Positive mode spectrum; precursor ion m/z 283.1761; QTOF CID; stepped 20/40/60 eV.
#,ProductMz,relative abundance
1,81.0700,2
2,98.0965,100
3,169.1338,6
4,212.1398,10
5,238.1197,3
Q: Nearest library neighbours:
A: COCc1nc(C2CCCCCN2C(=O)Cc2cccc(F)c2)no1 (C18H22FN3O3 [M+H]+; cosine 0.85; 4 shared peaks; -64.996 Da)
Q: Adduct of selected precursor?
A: [M+H]+
Q: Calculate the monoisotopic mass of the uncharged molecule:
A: 282.1692
Q: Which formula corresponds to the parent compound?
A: C13H22N4O3
Q: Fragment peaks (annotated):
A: 212.1398 C10H18N3O2+; 169.1338 C9H17N2O+; 98.0965 C6H12N+
Q: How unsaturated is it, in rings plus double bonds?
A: 5
Q: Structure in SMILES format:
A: CCNC(=O)N1CCCCCC1c1noc(COC)n1
